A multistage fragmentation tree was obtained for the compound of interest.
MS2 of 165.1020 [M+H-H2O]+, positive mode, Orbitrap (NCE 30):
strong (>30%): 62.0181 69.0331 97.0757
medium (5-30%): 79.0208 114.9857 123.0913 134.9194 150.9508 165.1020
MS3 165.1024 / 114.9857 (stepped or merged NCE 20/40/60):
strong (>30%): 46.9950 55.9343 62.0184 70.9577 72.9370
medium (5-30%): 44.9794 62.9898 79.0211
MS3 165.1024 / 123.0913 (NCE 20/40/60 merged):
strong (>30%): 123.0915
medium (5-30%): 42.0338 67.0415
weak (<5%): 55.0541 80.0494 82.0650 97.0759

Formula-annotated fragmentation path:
C9H13N2O+, minus C2H2O gives C7H11N2+
Formula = C9H14N2O2
Smiles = Cc1cc(C)n(C(C)CC(=O)O)n1
Name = 3-(3,5-dimethyl-1H-pyrazol-1-yl)butanoic acid
